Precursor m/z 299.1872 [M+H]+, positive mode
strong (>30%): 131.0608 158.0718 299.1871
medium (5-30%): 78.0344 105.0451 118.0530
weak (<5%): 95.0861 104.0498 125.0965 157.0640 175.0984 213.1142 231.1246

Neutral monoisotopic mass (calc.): 298.1794. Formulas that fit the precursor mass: C17H22N4O (+1.9 ppm), C15H27N2O2P (-3.7 ppm), C16H27ClN2O (-4.3 ppm), C14H28F2O2S (+7.1 ppm); 18 CHNOPSFCl formulas within 10 ppm. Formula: C17H22N4O. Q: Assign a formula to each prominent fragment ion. 158.0718 C9H8N3+; 131.0608 C8H7N2+; 118.0530 C7H6N2+; 105.0451 C6H5N2+; 78.0344 C5H4N+. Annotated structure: c1ccc(-n2nccc2CNC2CCOC3(CCC3)C2)nc1. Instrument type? Bruker timsTOF Pro 2. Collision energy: 20/40/60 eV combined. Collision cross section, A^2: 170.8.
